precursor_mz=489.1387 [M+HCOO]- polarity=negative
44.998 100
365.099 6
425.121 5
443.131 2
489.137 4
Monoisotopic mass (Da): 444.1407. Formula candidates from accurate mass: C27H22ClFN2O (+0.1 ppm), C24H25FO5S (-0.4 ppm), C18H26FN4O4PS (+1.9 ppm), C15H30ClF4N2O2PS (+3.3 ppm), C20H19ClF2N8 (+3.5 ppm); 132 CHNOPSFCl formulas within 5 ppm. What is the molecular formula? C24H25FO5S. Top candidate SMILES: Cc1ccc(C2OC(CO)C(O)C(O)C2O)cc1Cc1ccc(-c2ccc(F)cc2)s1. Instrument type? Orbitrap ID-X. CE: NCE 15%.
